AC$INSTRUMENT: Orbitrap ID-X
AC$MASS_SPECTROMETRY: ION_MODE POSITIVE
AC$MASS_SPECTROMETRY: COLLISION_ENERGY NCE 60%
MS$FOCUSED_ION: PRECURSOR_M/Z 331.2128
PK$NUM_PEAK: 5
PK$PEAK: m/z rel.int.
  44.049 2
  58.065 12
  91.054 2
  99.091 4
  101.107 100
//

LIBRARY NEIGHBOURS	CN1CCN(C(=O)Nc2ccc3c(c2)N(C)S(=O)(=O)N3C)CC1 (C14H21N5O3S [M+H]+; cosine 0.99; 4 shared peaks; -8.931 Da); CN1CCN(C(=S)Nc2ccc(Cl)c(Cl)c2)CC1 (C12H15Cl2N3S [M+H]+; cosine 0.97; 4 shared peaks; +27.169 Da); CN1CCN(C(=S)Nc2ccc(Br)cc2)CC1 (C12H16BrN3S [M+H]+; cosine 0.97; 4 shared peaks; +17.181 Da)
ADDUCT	[M+H]+
CANDIDATE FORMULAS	C18H26N4O2 (-0.2 ppm), C10H28ClFN8O (-1.0 ppm), C13H27ClN8 (+2.4 ppm), C15H27FN4O3 (-3.6 ppm), C17H30O6 (+3.9 ppm); 12 CHNOPSFCl formulas within 5 ppm
FORMULA	C18H26N4O2
FRAGMENTS	101.107 C5H13N2+; 99.091 C5H11N2+; 58.065 C3H8N+
SMILES	CN1CCN(C(=O)NCC2CC(=O)N(Cc3ccccc3)C2)CC1
